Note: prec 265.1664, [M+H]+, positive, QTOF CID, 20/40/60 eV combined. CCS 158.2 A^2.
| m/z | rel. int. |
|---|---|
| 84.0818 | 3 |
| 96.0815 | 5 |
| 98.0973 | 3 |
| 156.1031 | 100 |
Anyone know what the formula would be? C13H20N4O2. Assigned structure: COCC(=O)N1CCCC1Cn1cc(C2CC2)nn1. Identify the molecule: 1-[(2S)-2-[(4-cyclopropyl-1H-1,2,3-triazol-1-yl)methyl]pyrrolidin-1-yl]-2-methoxyethan-1-one.
